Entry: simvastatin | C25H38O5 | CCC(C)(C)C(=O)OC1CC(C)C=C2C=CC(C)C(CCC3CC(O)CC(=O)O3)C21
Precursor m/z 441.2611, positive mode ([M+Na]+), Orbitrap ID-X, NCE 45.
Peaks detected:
high (30-100%)	325.1770 [C19H26NaO3+]
mid (5-30%)	71.0851 [C5H11+] 159.1165 [C12H15+] 173.1320 [C13H17+] 199.1472 [C15H19+] 441.2600 [C25H38NaO5+]
